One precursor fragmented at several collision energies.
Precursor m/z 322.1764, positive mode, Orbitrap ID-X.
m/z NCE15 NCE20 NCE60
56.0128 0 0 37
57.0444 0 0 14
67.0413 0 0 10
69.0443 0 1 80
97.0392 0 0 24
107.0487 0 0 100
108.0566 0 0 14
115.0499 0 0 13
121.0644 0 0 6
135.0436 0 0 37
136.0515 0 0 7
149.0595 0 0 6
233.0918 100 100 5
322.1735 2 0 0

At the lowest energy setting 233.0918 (C12H13N2O3+) is the base peak; at the highest, 107.0487 (C7H7O+) is.
adduct: [M+H]+
formula: C16H23N3O4
smiles: COc1cc(CNC(C)(C)CO)ccc1OCc1nc(C)no1
